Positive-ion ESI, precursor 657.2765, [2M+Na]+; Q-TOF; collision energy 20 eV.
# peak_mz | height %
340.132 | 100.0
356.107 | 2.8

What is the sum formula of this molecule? C18H20FNO3
Fragmentation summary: 340.132 C18H20FNNaO3+
